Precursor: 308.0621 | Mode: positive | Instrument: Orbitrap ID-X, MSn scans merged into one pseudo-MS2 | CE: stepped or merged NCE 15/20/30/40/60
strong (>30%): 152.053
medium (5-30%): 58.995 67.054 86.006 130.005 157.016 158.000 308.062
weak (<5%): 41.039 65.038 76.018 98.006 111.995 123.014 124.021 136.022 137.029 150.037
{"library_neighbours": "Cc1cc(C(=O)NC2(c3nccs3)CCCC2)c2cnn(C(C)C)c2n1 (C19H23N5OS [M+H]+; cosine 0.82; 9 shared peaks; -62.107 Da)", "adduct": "[M+H]+", "candidate_formulas": "C7H13F4N5S2 (-0.1 ppm), C6H16Cl2FN7S (-0.2 ppm), C14H14ClN3OS (+0.7 ppm), C8H18FNO6S2 (-3.7 ppm); 31 CHNOPSFCl formulas within 5 ppm", "formula": "C14H14ClN3OS", "fragments": "152.053 C8H10NS+, 86.006 C3H4NS+, 67.054 C5H7+", "smiles": "O=C(NC1(c2nccs2)CCCC1)c1ncccc1Cl"}
